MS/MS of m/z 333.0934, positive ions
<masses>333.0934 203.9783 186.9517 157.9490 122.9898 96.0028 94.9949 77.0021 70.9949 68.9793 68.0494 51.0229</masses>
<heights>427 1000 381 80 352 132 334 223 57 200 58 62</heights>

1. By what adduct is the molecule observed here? [M+H]+
2. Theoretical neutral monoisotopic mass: 332.0864
3. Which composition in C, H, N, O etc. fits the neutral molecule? C13H20N2O4S2
4. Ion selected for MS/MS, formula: C13H21N2O4S2+
5. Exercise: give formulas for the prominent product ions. 203.9783 C6H6NO3S2+, 186.9517 C6H3O3S2+, 157.9490 C5H2O2S2+, 122.9898 C6H3OS+, 96.0028 C5H4S+, 94.9949 C5H3S+, 68.0494 C4H6N+, 51.0229 C4H3+
6. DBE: 5
7. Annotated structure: S(N)(=O)(=O)c1cc(C)c(C(=O)N(C)CC2CCCOC2)s1
8. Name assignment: N,3-dimethyl-N-[(oxan-3-yl)methyl]-5-sulfamoylthiophene-2-carboxamide
9. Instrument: Orbitrap ID-X, MSn scans merged into one pseudo-MS2
10. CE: NCE 20/40/45/60 merged
